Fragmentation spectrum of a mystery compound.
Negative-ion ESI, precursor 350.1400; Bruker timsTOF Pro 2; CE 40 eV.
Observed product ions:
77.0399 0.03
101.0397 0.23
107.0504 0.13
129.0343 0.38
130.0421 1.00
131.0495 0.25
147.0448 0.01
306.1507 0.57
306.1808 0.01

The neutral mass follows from [M-H]- as 350.1400 + 1.0073 = 351.1473 Da.
At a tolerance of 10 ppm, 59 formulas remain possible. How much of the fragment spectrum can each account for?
C21H21NO4 +0.6 ppm, 100%
C14H21N7O2S -1.3 ppm, 100%
C18H22FNO5 -2.6 ppm, 100%
C16H22ClN5O2 +3.1 ppm, 100%
Coverage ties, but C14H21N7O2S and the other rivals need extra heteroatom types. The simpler C21H21NO4 is right (+0.6 ppm; RDBE 12).
Fragment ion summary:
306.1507 C20H20NO2-, loss of carbon dioxide (CO2)
131.0495 C9H7O-, loss of C12H13NO3
130.0421 C9H6O-, loss of C12H14NO3
129.0343 C9H5O-, loss of C12H15NO3
107.0504 C7H7O-, loss of C14H13NO3
101.0397 C8H5-, loss of C13H15NO4
For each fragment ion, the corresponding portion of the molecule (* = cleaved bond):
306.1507 *c1cc2cc(CN3CC(c4ccccc4)OCC3C)ccc2o1
131.0495 *Cc1ccc2oc(*)cc2c1
130.0421 *Cc1ccc2oc(*)cc2c1
129.0343 *Cc1ccc2oc(*)cc2c1
Answer: C21H21NO4, CC1COC(c2ccccc2)CN1Cc1ccc2oc(C(=O)O)cc2c1
